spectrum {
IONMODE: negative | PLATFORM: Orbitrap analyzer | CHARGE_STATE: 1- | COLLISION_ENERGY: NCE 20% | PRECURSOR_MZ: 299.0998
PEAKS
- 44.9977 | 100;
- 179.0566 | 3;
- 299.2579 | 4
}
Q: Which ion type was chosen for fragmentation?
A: [M+HCOO]-
Q: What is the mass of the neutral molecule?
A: 254.1015
Q: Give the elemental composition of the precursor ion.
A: C11H15N4O6-
Q: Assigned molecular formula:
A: C10H14N4O4
Q: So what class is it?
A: Imidazopyrimidines / Purines and purine derivatives
Q: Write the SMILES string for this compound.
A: c12c(=O)n(C)c(=O)n(C)c1ncn2CC(O)CO
Q: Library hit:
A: dyphylline
Q: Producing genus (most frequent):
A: Haplophyllum
